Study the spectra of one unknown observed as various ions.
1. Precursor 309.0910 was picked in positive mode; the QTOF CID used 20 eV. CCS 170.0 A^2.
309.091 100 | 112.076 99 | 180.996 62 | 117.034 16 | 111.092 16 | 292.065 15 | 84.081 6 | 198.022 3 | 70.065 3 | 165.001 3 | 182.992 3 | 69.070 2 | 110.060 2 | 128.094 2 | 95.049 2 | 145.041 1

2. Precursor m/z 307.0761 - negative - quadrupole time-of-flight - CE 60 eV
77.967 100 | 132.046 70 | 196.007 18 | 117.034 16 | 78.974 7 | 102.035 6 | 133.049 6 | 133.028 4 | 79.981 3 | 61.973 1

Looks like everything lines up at 308.0837 from 309.0910 as [M+H]+, 308.0834 from 307.0761 as [M-H]- neutral.
Molecular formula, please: C14H16N2O4S. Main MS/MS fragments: from the [M+H]+ precursor, 292.065 C14H14NO4S+, 180.996 C8H5O3S+, 117.034 C8H5O+, 112.076 C6H10NO+, 111.092 C6H11N2+. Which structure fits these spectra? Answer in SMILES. CC1NC(=O)CCC1NS(=O)(=O)c1cccc2ccoc12.
